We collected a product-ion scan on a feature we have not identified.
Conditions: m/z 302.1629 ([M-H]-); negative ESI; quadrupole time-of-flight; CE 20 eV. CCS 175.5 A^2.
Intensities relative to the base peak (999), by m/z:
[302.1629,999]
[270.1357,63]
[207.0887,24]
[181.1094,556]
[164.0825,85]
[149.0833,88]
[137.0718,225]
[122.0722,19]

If [M-H]- is correct, the neutral compound is 302.1629 + 1.0073 = 303.1702 Da.
The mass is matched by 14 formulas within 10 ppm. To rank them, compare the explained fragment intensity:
C15H21N5O2 +2.1 ppm, 100%
C13H26N3O3P -3.3 ppm, 100%
C12H22FN5O3 -1.6 ppm, 98%
C10H22ClN9 +5.0 ppm, 94%
C10H19F2N9 -9.8 ppm, 92%
Fragment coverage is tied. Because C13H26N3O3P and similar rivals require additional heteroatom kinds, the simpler C15H21N5O2 is chosen (+2.1 ppm; RDBE 8).
Working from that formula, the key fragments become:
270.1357 C14H16N5O-, loss of methanol (CH4O)
181.1094 C8H13N4O-, loss of C7H7NO
164.0825 C8H10N3O-, loss of C7H10N2O
149.0833 C7H9N4-, loss of C8H11NO2
137.0718 C7H9N2O-, loss of C8H11N3O
Interpreted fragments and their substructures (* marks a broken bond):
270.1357 *C1CC(c2nc(C)n[nH]2)N(C(=O)c2[nH]c(C)cc2C)C1
181.1094 *N1CC(OC)CC1c1nc(C)n[nH]1
164.0825 *CC(CC(*)c1nc(C)n[nH]1)OC
149.0833 *C1CC(c2nc(C)n[nH]2)N(*)C1
Confirmed: n1[nH]c(C2CC(OC)CN2C(=O)c2[nH]c(C)cc2C)nc1C (C15H21N5O2).
